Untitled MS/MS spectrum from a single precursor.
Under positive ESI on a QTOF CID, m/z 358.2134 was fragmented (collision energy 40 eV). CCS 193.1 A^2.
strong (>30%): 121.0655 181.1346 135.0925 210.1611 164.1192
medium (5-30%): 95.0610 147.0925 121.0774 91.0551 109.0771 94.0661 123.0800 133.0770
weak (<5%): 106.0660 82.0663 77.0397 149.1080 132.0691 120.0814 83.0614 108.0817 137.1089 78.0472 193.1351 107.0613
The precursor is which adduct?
[M+H]+
Determine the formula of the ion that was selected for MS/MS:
C20H28N3O3+
Which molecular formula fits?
C20H27N3O3
Structural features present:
amide; methoxy; benzene ring; pyrrolidine; pyrazole
What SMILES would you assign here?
CCOCC1CN(C(=O)Cc2cccc(OC)c2)CC1c1cnn(C)c1
